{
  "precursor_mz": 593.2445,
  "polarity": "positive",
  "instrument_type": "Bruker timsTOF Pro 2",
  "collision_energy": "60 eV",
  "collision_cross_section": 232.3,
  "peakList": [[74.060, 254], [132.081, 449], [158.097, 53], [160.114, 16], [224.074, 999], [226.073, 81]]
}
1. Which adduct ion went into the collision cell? [2M+H]+
2. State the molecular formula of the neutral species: C14H20N2O3S
3. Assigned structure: CC(=O)N(C)C(C)c1cccc(N2CCCS2(=O)=O)c1
4. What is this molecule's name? N-{1-[3-(1,1-dioxo-1lambda6,2-thiazolidin-2-yl)phenyl]ethyl}-N-methylacetamide
